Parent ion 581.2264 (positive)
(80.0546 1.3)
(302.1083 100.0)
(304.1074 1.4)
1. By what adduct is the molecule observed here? [2M+Na]+
2. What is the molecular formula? C14H15F2N3O
3. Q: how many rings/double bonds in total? 8
4. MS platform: Bruker timsTOF Pro 2
5. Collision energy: 40 eV
6. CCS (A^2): 241.1
